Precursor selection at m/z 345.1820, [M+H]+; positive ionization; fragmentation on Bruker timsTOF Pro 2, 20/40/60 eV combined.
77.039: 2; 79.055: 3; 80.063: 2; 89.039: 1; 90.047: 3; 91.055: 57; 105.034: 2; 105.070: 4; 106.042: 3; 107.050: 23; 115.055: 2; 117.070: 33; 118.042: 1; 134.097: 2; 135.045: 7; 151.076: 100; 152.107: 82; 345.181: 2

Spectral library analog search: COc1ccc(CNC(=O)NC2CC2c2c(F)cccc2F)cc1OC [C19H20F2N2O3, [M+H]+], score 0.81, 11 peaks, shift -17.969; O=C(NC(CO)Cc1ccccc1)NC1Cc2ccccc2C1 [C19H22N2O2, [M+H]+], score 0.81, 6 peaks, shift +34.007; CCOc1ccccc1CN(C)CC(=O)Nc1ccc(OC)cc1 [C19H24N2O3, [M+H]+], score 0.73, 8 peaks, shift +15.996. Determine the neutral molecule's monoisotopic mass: 344.1736. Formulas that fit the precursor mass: C11H26ClFN6O3 (+2.4 ppm), C19H24N2O4 (+3.2 ppm), C9H22F2N8O4 (+4.4 ppm), C19H25ClN4 (-6.0 ppm); 52 CHNOPSFCl formulas within 10 ppm. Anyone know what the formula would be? C19H24N2O4. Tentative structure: COc1ccc(CNC(=O)NC(CO)Cc2ccccc2)cc1OC. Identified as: 3-[(3,4-dimethoxyphenyl)methyl]-1-(1-hydroxy-3-phenylpropan-2-yl)urea.
